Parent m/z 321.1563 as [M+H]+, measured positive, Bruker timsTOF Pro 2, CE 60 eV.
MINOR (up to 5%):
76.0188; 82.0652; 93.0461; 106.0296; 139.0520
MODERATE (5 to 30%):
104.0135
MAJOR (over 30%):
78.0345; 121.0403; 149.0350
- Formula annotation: C15H20N4O4
- Structure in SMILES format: CCN(CC(=O)O)C1CC(NC(=O)c2ccc(C(N)=O)nc2)C1
